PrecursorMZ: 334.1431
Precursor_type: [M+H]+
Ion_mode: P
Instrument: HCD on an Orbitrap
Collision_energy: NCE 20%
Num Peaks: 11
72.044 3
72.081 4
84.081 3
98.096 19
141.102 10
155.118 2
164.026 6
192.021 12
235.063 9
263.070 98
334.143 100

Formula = C16H20ClN5O
Smiles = Cc1c(C(=O)NCCN2CCCC2)nnn1-c1cccc(Cl)c1
